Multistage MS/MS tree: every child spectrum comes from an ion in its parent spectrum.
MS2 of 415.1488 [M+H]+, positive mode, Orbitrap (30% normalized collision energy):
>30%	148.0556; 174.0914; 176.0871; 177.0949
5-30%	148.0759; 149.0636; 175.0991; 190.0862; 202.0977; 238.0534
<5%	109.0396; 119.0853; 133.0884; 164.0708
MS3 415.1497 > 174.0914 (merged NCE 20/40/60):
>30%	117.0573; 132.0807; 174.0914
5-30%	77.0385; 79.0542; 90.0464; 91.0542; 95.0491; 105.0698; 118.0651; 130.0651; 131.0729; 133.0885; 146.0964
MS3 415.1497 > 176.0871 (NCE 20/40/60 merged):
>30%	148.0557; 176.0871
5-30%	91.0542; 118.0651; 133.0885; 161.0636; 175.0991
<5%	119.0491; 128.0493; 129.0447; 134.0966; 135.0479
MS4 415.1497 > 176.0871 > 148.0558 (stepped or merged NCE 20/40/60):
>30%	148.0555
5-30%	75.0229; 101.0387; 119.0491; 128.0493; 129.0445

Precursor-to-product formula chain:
C22H24FN2O3S+ -(C11H12FNO2S)-> C11H12NO+
C22H24FN2O3S+ -(C11H13NO3S)-> C11H11FN+ -(C2H4)-> C9H7FN+
1. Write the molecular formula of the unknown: C22H23FN2O3S
2. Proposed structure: CC(=O)N1c2ccc(S(=O)(=O)N3CC4(CCC4)c4c(F)cccc43)cc2CC1C
